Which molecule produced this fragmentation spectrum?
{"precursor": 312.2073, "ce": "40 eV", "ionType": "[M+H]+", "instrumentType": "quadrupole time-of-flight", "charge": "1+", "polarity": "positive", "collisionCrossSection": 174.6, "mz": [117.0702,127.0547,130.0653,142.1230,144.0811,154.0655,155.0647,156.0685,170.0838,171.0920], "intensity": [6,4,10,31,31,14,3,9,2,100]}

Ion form [M+H]+; neutral M computed as 312.2073 - 1.0073 = 311.2000.
Against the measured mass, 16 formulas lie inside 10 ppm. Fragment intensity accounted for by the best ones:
C19H25N3O +0.8 ppm, 99%
C9H23F2N9O +2.1 ppm, 77%
C16H26FN3O2 -2.8 ppm, 18%
C17H30NO2P -4.5 ppm, 18%
C12H22FN9 +5.8 ppm, 28%
Taking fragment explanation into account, C19H25N3O ranks highest (+0.8 ppm; RDBE 9).
Sub-formulas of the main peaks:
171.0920 C11H11N2+, loss of C8H15NO
156.0685 C10H8N2+, loss of C9H18NO
154.0655 C11H8N+, loss of C8H18N2O
142.1230 C8H16NO+, loss of C11H10N2
Substructures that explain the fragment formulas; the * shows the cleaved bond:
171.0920 *Cc1cn[nH]c1-c1cccc(C)c1
156.0685 *c1cn[nH]c1-c1cccc(C)c1
142.1230 *N1CCC2(CCCOC2)C1
The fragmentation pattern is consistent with Cc1cccc(-c2[nH]ncc2CN2CCC3(CCCOC3)C2)c1, formula C19H25N3O.
